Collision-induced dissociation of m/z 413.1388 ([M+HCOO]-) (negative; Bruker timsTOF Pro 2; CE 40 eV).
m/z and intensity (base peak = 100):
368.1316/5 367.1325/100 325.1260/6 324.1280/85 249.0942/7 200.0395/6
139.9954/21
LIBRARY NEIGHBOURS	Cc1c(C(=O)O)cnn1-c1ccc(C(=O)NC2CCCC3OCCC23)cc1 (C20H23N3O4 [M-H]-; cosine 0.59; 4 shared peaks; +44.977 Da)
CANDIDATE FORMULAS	C17H24N2O5S (0.0 ppm), C15H21ClF4N4 (+4.1 ppm), C23H17FN4 (-8.5 ppm); 99 CHNOPSFCl formulas within 10 ppm
FORMULA	C17H24N2O5S
NEUTRAL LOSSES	CH2O2 (formic acid from the adduct) to 367.1325
GROUPS	amide, methoxy, sulfonamide, benzene ring, morpholine
SMILES	COC1CCCC1C1COCCN1S(=O)(=O)c1ccc(C(N)=O)cc1
